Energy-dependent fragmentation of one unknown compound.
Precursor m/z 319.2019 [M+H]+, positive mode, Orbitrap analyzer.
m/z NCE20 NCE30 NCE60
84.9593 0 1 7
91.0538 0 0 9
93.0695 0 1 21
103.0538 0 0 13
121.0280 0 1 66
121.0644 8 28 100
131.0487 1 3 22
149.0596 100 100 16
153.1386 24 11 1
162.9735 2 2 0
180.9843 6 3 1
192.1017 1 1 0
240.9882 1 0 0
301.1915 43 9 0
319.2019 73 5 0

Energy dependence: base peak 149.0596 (C9H9O2+) at low CE -> 121.0644 (C8H9O+) at high CE.
- MS2 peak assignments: 301.1915 C18H25N2O2+; 153.1386 C9H17N2+; 149.0596 C9H9O2+; 131.0487 C9H7O+; 121.0644 C8H9O+; 121.0280 C7H5O2+; 103.0538 C8H7+; 93.0695 C7H9+
- Which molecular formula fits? C18H26N2O3
- Structure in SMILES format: CCOc1ccccc1C(=O)N1CCN(CC(O)C2CC2)CC1
